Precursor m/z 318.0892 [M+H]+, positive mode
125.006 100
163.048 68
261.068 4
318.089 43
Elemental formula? C13H14F3N3OS
Precursor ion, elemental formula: C13H15F3N3OS+
2D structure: Cc1ccsc1C(=O)N(C)Cc1nccn1CC(F)(F)F
MS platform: Bruker timsTOF Pro 2
Energy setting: 20 eV
CCS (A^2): 166.4
